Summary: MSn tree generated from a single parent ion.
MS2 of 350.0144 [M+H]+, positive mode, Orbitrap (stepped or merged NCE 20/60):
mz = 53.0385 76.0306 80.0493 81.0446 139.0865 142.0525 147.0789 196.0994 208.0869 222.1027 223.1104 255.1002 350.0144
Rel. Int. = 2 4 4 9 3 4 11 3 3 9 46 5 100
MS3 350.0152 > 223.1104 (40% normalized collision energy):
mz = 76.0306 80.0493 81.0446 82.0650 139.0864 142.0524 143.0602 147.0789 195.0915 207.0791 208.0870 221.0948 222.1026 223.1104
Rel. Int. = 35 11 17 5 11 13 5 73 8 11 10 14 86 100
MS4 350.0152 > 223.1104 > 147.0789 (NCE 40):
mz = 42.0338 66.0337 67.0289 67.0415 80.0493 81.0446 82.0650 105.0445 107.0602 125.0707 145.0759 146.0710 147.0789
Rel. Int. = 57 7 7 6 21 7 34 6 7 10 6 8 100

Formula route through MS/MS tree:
C14H13IN3+ -(I)-> C14H13N3+ -(C6H4)-> C8H9N3+
Question: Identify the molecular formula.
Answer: C14H12IN3
Question: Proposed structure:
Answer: Cc1cc(C)n2nc(-c3ccc(I)cc3)cc2n1
